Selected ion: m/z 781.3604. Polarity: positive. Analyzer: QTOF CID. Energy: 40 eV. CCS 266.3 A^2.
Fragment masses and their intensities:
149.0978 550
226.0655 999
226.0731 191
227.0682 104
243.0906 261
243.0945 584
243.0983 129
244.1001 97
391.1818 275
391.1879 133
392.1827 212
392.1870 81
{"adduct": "[2M+H]+", "neutral_mass": "390.1755", "precursor_ion": "C42H49F4N4O6+", "fragments": "243.0945 C11H13F2N2O2+", "formula": "C21H24F2N2O3", "rdbe": "10", "groups": "amide; methoxy; benzene ring; aryl fluoride", "smiles": "COCC(C)(NC(=O)CC(NC(C)=O)c1c(F)cccc1F)c1ccccc1"}
